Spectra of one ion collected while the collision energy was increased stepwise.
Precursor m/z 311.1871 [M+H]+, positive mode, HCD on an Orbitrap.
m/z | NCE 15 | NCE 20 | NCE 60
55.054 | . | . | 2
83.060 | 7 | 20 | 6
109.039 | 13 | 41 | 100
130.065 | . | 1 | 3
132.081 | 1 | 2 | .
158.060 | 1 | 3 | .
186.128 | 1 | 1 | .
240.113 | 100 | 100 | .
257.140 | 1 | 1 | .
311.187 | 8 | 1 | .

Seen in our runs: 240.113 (C14H14N3O+) tops the low-energy scan, 109.039 (C5H5N2O+) tops the high-energy scan.
{"formula": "C18H22N4O", "smiles": "c1cc(NC(=O)c2cnn(C)c2)ccc1C1CC1NCC1CC1"}
